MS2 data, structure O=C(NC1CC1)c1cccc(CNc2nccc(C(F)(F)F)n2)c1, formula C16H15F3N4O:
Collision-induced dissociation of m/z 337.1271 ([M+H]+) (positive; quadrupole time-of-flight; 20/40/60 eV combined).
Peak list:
pico 280.0701 intens. 100 [C13H9F3N3O+]
pico 205.0578 intens. 18
pico 210.0533 intens. 17
pico 176.0435 intens. 15 [C6H5F3N3+]
pico 147.0170 intens. 11 [C5H2F3N2+]
pico 252.0748 intens. 10 [C12H9F3N3+]
pico 157.0767 intens. 6
pico 190.0469 intens. 5
pico 155.0610 intens. 5
pico 225.0643 intens. 5
pico 174.0280 intens. 4 [C6H3F3N3+]
pico 89.0392 intens. 4
pico 156.0686 intens. 3 [C10H8N2+]
pico 156.0374 intens. 3
pico 251.0671 intens. 3
pico 182.0719 intens. 2
pico 77.0394 intens. 2
